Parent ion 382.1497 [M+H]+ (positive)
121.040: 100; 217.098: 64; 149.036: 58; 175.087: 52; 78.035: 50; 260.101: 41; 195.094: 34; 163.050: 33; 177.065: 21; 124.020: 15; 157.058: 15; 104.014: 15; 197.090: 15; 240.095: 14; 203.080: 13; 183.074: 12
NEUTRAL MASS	381.1413
FORMULA	C17H18F3N5O2
PRECURSOR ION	C17H19F3N5O2+
GROUPS	amide, pyridine, piperidine, imidazole, trifluoromethyl
SMILES	c1(C(F)(F)F)cn(C)c(C2CCCN(C(=O)c3ccc(C(N)=O)nc3)C2)n1
INSTRUMENT	Bruker timsTOF Pro 2
COLLISION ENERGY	60 eV
CCS	187.2
